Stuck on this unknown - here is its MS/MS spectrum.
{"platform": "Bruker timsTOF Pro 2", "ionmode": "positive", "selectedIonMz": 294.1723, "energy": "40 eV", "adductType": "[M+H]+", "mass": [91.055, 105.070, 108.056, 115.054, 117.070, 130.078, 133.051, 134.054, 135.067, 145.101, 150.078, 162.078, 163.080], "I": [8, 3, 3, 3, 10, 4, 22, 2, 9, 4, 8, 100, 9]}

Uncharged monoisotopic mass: 293.1640
Formula, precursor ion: C17H20N5+
What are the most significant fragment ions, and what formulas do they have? 162.078 C7H8N5+; 135.067 C6H7N4+; 133.051 C6H5N4+; 117.070 C9H9+; 91.055 C7H7+
Give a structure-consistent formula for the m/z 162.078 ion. C7H8N5+
Interpret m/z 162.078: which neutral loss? C10H12
Which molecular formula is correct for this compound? C17H19N5
Hydrogen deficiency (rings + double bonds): 11
What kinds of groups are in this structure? aniline nitrogen; benzene ring; imidazole; pyrimidine
State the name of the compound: 9-methyl-N-[2-(1-phenylcyclopropyl)ethyl]-9H-purin-6-amine
Annotation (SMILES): Cn1cnc2c(NCCC3(c4ccccc4)CC3)ncnc21
